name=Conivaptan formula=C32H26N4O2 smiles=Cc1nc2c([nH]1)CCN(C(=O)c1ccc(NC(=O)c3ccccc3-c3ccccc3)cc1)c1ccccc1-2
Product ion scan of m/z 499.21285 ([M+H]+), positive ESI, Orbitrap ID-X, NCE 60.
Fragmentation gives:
[121.02838]=3
[153.06985]=13 <C12H9+>
[181.06476]=100 <C13H9O+>
